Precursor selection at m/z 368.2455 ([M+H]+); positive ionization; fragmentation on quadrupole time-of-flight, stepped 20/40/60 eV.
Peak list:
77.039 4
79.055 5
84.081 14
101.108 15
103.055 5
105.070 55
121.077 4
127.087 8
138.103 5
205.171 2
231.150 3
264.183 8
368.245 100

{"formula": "C21H29N5O", "smiles": "CC(c1ccccc1)N1CCC(NC(=O)NC2CCc3[nH]ncc3C2)CC1"}
